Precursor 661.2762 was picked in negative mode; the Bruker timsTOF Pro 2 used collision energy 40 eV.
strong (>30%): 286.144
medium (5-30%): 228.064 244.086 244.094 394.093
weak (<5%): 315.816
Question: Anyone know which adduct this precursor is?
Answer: [2M-H]-
Question: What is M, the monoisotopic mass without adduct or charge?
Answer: 331.1420
Question: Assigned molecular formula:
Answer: C18H21NO5
Question: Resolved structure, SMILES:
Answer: Cc1coc(CC(=O)O)c1C(=O)N(C)c1ccc(OC(C)C)cc1
Question: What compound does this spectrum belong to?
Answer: 2-(4-methyl-3-{methyl[4-(propan-2-yloxy)phenyl]carbamoyl}furan-2-yl)acetic acid
